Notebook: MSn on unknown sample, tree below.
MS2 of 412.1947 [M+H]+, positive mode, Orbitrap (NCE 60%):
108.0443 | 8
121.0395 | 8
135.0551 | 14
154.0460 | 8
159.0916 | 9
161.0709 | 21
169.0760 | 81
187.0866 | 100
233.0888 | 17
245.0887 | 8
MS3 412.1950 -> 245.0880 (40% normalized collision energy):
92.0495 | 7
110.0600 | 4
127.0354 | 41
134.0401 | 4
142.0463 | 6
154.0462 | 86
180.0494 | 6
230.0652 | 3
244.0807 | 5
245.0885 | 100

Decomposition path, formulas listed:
C22H24F2N5O+ -(C8H13N3O)-> C14H11F2N2+
1. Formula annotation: C22H23F2N5O
2. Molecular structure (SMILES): c1(C2CCN(c3ncccc3C(=O)N(C)C)CC2)ncc(-c2ccc(F)c(F)c2)[nH]1
